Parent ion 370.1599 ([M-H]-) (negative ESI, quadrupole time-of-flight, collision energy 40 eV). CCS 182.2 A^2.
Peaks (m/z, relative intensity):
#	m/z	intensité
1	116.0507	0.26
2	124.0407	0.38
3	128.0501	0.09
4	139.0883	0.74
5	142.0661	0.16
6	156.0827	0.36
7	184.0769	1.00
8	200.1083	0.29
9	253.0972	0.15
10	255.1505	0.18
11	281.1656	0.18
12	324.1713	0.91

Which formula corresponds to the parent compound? C20H25N3O2S. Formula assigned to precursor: C20H24N3O2S-. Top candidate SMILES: O=C(C1CSCN1C(=O)CCCc1c[nH]c2ccccc12)N1CCCC1.
